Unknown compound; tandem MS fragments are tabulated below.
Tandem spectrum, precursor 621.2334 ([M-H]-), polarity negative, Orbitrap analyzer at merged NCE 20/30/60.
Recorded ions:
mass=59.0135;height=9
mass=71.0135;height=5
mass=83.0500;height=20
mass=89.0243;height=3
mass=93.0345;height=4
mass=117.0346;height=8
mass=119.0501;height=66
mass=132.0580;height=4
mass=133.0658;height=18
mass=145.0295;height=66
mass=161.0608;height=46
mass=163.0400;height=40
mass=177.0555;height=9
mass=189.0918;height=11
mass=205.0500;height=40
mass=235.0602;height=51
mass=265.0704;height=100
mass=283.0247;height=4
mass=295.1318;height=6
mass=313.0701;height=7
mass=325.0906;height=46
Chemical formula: C34H38O11. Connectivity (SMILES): O=C(CCc1ccc(O)cc1)CC(CCc1ccc(O)cc1)OC1OC(COC(=O)C=Cc2ccc(O)cc2)C(O)C(O)C1O.
